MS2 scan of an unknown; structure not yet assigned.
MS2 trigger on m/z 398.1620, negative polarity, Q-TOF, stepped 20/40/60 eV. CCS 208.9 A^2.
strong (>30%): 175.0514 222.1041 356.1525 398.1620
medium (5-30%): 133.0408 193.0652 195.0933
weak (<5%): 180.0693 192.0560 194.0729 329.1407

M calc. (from [M-H]-): 398.1620 + 1.0073 = 399.1693 Da
Mass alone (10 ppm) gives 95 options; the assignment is C23H21N5O2, error -0.6 ppm, RDBE 16.
Product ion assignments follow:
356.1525 C21H18N5O-, loss of ketene (C2H2O)
222.1041 C14H12N3-, loss of C9H8N2O2
175.0514 C9H7N2O2-, loss of C14H13N3
133.0408 C7H5N2O-, loss of C16H15N3O
Compound: CCn1ncc2c(C(=O)Nc3cccc(NC(C)=O)c3)cc(-c3ccccc3)nc21; Formula: C23H21N5O2
